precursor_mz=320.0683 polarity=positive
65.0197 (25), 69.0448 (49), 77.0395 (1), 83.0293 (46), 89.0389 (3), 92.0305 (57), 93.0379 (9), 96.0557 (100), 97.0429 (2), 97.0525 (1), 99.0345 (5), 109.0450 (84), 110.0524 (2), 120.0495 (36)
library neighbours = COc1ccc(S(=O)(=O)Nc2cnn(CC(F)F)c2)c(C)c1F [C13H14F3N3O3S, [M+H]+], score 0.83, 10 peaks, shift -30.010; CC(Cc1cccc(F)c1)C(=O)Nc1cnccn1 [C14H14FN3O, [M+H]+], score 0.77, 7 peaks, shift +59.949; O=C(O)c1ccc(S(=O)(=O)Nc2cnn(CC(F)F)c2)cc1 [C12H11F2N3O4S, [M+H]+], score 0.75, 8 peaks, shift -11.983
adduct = [M+H]+
formula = C12H12F3N3O2S
smiles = Cc1cc(F)ccc1S(=O)(=O)Nc1cnn(CC(F)F)c1
name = N-[1-(2,2-difluoroethyl)-1H-pyrazol-4-yl]-4-fluoro-2-methylbenzene-1-sulfonamide
instrument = Bruker timsTOF Pro 2
collision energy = 60 eV
ccs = 169.3
